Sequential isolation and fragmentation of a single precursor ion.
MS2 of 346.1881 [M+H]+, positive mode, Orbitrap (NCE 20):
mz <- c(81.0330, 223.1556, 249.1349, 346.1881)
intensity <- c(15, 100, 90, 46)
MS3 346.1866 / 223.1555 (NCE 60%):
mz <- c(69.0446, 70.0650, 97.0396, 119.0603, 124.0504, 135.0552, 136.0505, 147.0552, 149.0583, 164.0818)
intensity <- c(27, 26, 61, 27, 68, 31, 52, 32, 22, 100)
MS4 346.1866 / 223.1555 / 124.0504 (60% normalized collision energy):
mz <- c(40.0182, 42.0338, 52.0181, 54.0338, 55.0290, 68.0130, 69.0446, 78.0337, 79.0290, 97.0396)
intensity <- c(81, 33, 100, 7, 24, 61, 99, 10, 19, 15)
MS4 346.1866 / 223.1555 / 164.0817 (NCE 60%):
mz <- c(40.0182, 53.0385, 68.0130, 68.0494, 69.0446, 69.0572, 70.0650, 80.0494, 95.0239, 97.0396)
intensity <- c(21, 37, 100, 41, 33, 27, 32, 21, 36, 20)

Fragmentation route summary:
C17H24N5O3+, minus C6H5NO2 gives C11H19N4O+, minus C6H13N gives C5H6N3O+
C17H24N5O3+, minus C6H5NO2 gives C11H19N4O+, minus C3H9N gives C8H10N3O+
{"formula": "C17H23N5O3", "name": "1-[(FURAN-2-YL)METHYL]-3-[1-(3-PROPOXYPYRAZIN-2-YL)PYRROLIDIN-3-YL]UREA", "smiles": "c1cnc(N2CCC(NC(=O)NCc3ccco3)C2)c(OCCC)n1"}
